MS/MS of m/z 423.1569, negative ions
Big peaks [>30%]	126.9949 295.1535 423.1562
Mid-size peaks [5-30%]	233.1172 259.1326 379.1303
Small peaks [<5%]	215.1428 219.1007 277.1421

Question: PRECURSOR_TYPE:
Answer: [M-H]-
Question: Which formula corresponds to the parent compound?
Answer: C22H29ClO6
Question: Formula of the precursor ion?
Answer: C22H28ClO6-
Question: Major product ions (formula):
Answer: 379.1303 C20H24ClO5-, 295.1535 C16H23O5-, 259.1326 C16H19O3-, 233.1172 C14H17O3-, 126.9949 C6H4ClO-
Question: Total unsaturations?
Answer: 8
Question: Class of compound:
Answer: Fatty Acyls / Eicosanoids
Question: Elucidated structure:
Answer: O=C(O)CCCC=CCC1C(O)CC(O)C1C=CC(O)COc1cccc(Cl)c1
Question: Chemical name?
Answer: cloprostenol
Question: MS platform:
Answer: Orbitrap ID-X
Question: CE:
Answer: 20% (normalized)
